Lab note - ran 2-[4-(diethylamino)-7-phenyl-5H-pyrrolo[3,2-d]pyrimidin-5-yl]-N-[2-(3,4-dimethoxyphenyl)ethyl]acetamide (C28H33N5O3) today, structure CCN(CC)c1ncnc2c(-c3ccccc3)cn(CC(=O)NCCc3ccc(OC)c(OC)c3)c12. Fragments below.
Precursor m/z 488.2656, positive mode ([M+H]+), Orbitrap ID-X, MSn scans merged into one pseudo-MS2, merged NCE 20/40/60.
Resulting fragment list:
488.265 17
279.161 15
277.108 50
251.129 43
251.093 10
250.121 15
249.113 100
234.090 68
224.118 11
223.098 53
222.103 14
222.090 10
208.087 90
207.079 13
206.071 10
181.076 19
180.068 11
179.060 10
167.060 13
140.049 30
